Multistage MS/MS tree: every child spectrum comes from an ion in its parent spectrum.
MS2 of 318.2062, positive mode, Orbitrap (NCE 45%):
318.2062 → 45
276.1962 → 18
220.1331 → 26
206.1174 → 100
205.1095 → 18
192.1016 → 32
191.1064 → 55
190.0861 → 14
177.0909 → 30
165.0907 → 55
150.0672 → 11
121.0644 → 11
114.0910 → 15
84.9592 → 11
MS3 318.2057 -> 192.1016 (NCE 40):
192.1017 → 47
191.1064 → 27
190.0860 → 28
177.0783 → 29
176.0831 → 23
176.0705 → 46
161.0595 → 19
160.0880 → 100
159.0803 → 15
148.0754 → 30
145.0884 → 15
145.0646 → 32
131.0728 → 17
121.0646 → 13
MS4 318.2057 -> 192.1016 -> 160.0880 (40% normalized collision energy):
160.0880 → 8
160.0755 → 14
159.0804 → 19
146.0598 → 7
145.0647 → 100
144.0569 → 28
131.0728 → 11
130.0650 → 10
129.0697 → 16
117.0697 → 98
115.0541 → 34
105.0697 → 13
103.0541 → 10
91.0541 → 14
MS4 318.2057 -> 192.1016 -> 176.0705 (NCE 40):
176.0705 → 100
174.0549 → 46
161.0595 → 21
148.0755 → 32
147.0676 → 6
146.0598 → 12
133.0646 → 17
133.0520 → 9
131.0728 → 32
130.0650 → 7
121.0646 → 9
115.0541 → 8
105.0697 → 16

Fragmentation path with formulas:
C19H28NO3+ -(C8H14O)-> C11H14NO2+ -(H2NO)-> C11H12O+
C19H28NO3+ -(C8H14O)-> C11H14NO2+ -(CH4)-> C10H10NO2+
Q: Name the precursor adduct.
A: [M+H]+
Q: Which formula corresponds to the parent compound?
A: C19H27NO3
Q: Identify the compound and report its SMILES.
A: COc1cc2c(cc1OC)C1C(CC(C)C)C(=O)CCN1CC2
